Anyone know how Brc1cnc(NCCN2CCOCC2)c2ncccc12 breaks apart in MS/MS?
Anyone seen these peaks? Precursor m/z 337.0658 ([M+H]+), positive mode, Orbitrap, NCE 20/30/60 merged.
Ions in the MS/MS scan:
mz: [70.065, 114.091, 130.052, 144.068, 147.055, 170.071, 171.079, 208.971, 222.987, 234.974, 249.998, 337.066]
ab: [0.04, 0.12, 0.05, 0.02, 0.02, 0.02, 0.02, 0.17, 0.09, 0.11, 1.00, 0.21]
annotation: ["C4H8N+", "C6H12NO+", "C8H6N2+", null, null, "C10H8N3+", "C10H9N3+", "C8H6BrN2+", null, null, "C10H9BrN3+", "C14H18BrN4O+"]
